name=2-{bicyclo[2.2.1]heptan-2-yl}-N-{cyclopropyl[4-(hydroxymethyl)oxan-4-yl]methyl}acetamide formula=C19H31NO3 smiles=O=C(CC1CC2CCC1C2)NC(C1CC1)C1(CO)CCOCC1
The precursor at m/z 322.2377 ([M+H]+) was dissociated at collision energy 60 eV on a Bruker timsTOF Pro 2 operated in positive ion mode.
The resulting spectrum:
> 30 % at m/z 77.0392 [C6H5+], 79.0549 [C6H7+], 91.0547 [C7H7+], 93.0702 [C7H9+], 95.0861 [C7H11+], 105.0703 [C8H9+].
5–30 % at m/z 67.0551 [C5H7+], 81.0706 [C6H9+], 83.0497 [C5H7O+], 103.0552 [C8H7+], 109.0656 [C7H9O+], 109.1018 [C8H13+], 154.1235 [C9H16NO+], 201.0666, 202.0690.
